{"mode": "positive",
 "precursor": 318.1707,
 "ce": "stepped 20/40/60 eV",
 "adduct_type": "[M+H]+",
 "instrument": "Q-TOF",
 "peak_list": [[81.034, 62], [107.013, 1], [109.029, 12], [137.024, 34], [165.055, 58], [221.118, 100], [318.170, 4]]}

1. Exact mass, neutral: 317.1627
2. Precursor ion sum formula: C18H24NO4+
3. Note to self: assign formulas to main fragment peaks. 221.118 C13H17O3+; 165.055 C9H9O3+; 109.029 C6H5O2+; 81.034 C5H5O+
4. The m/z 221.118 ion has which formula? C13H17O3+
5. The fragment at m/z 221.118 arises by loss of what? C5H7NO
6. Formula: C18H23NO4
7. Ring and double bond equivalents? 8
8. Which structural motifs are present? amide; benzene ring; furan
9. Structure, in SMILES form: CCOc1cc(C(=O)NCc2ccco2)ccc1OCC(C)C
